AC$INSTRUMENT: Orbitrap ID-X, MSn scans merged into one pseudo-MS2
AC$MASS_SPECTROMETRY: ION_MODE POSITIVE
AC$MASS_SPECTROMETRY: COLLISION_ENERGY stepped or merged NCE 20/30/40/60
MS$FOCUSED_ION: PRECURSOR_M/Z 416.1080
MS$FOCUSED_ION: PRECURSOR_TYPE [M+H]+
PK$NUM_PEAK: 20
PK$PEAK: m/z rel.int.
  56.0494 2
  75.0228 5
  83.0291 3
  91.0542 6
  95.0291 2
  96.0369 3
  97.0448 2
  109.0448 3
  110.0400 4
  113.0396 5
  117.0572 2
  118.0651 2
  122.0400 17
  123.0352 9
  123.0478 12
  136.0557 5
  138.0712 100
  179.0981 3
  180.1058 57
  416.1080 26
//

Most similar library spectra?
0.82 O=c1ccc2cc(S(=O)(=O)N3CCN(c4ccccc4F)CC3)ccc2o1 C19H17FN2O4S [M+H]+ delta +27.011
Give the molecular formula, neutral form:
C20H18FN3O4S
Write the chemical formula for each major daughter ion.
138.0712 C8H9FN+, 136.0557 C8H7FN+, 122.0400 C7H5FN+, 110.0400 C6H5FN+, 109.0448 C7H6F+, 96.0369 C6H5F+, 75.0228 C6H3+
Moieties:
aniline nitrogen; sulfonamide; benzene ring; piperazine; aryl fluoride
Chemical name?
1-{4H-CHROMENO[3,4-D][1,2]OXAZOLE-8-SULFONYL}-4-(4-FLUOROPHENYL)PIPERAZINE
Deduced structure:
O=S(=O)(c1ccc2c(c1)-c1oncc1CO2)N1CCN(c2ccc(F)cc2)CC1
